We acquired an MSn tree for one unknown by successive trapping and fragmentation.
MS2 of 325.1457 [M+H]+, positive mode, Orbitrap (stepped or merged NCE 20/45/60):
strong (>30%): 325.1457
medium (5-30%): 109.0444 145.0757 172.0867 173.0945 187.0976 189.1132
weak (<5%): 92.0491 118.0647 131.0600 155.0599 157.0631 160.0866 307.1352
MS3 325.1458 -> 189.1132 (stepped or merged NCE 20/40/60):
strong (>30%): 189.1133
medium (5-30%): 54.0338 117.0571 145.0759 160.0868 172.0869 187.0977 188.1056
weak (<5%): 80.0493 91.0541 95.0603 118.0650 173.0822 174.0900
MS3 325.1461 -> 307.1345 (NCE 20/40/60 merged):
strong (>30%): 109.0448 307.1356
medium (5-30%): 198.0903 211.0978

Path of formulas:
C18H18FN4O+ -(C8H5FO)-> C10H13N4+
C18H18FN4O+ -(H2O)-> C18H16FN4+
Question: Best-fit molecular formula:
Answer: C18H17FN4O
Question: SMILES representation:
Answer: c1ncc(-c2ccnn2C)cc1CNC(=O)Cc1ccc(F)cc1
